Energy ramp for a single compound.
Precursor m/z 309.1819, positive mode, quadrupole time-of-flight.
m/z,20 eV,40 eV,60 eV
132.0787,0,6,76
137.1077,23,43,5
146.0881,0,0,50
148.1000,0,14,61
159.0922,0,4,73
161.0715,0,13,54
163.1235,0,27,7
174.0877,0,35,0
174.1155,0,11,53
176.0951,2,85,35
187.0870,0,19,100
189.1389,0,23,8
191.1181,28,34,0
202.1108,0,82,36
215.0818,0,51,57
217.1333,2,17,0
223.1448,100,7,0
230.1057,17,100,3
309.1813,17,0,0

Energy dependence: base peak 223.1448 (C12H19N2O2+) at low CE -> 187.0870 (C11H11N2O+) at high CE.
adduct	[M+H]+
formula	C16H24N2O4
name	2-methoxy-N-[4-(2-methoxypropanamido)-2,5-dimethylphenyl]propanamide
smiles	COC(C)C(=O)Nc1cc(C)c(NC(=O)C(C)OC)cc1C
